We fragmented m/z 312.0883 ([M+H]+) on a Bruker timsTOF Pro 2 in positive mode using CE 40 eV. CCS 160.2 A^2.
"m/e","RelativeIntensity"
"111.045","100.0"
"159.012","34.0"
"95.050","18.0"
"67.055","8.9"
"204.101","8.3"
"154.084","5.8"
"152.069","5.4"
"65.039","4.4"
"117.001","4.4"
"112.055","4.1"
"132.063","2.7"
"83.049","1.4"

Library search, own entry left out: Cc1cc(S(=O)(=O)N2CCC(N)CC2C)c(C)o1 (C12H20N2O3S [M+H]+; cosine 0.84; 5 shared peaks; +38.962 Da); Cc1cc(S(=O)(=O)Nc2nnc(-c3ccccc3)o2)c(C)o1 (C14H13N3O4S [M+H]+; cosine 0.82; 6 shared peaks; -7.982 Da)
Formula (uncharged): C12H16F3NO3S
Label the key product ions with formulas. 159.012 C6H7O3S+, 154.084 C6H11F3N+, 152.069 C6H9F3N+, 95.050 C6H7O+, 67.055 C5H7+
Predicted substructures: sulfonamide; furan; trifluoromethyl
Any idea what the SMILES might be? Cc1cc(S(=O)(=O)N2CC(C)(CC(F)(F)F)C2)c(C)o1
What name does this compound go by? 1-[(2,5-dimethylfuran-3-yl)sulfonyl]-3-methyl-3-(2,2,2-trifluoroethyl)azetidine
